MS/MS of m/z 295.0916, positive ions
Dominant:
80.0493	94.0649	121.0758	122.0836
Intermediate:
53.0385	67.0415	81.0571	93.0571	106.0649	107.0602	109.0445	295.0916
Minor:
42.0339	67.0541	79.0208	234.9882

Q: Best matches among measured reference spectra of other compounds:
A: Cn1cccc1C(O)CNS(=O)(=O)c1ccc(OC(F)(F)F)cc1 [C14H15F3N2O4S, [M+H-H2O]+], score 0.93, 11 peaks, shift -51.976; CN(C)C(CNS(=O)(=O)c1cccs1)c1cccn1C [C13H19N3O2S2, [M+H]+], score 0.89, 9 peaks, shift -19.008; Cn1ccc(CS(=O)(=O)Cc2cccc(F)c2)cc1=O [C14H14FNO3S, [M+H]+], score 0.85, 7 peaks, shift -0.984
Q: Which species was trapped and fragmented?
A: [M+H-H2O]+
Q: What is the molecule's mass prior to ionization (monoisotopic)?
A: 312.0944
Q: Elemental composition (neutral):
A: C14H17FN2O3S
Q: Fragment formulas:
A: 122.0836 C7H10N2+, 121.0758 C7H9N2+, 107.0602 C6H7N2+, 94.0649 C6H8N+, 80.0493 C5H6N+
Q: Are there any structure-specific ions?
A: 109.0445 = fluorobenzyl
Q: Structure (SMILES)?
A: Cc1cc(F)ccc1S(=O)(=O)NCC(O)c1cccn1C
Q: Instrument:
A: Orbitrap ID-X, MSn scans merged into one pseudo-MS2
Q: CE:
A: merged NCE 15/20/40/60
